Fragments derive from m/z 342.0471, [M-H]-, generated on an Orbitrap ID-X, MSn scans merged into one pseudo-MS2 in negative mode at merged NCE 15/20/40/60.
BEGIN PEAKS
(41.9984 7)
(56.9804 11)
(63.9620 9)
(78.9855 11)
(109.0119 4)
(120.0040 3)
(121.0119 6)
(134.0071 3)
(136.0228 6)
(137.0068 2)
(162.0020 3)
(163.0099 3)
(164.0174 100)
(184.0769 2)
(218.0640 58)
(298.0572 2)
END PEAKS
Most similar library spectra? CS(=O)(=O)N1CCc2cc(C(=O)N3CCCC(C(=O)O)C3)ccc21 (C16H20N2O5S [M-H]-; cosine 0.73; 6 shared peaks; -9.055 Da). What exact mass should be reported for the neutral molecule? 343.0548. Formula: C14H17NO5S2. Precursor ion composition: C14H16NO5S2-. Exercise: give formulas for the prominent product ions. 218.0640 C12H12NOS-, 164.0174 C8H6NOS-, 78.9855 CH3O2S-. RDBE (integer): 7. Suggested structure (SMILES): CS(=O)(=O)c1ccc(CNC(=O)C2(C(=O)O)CC=CCC2)s1.
